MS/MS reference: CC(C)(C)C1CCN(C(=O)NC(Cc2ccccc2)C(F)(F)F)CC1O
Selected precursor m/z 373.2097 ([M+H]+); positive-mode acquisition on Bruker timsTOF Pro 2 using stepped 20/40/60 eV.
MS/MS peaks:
+ 0-5%	166.123 128.071 97.102 84.081 109.045 158.154
++ 5-30%	184.134
+++ 30-100%	140.144 373.210 355.199
